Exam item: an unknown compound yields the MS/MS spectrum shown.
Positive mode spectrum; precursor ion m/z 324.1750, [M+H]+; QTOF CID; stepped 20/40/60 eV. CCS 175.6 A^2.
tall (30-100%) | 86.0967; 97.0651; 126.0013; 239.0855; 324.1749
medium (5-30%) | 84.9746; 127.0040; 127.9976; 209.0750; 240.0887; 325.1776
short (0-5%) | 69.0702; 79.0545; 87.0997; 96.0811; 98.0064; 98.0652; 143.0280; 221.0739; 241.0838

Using [M+H]+, the arithmetic 324.1750 - 1.0073 gives 323.1677 Da for M.
28 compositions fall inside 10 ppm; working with C16H25N3O2S (+3.0 ppm; RDBE 6).
Here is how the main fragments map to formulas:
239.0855 C11H15N2O2S+, loss of piperidine (C5H11N)
209.0750 C10H13N2OS+, loss of C6H13NO
143.0280 C5H7N2OS+, loss of C11H19NO
126.0013 C5H4NOS+, loss of C11H22N2O
98.0064 C4H4NS+, loss of C12H22N2O2
97.0651 C6H9O+, loss of C10H17N3OS
96.0811 C6H10N+, loss of C10H16N2O2S
86.0967 C5H12N+, loss of C11H14N2O2S
Which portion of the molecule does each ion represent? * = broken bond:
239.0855 *C1(CNC(=O)c2csnc2C)CCOCC1
143.0280 *NC(=O)c1csnc1C
126.0013 *C(=O)c1csnc1C
98.0064 *c1csnc1C
Result: 3-methyl-N-{[4-(piperidin-1-yl)oxan-4-yl]methyl}-1,2-thiazole-4-carboxamide | C16H25N3O2S | Cc1nscc1C(=O)NCC1(N2CCCCC2)CCOCC1
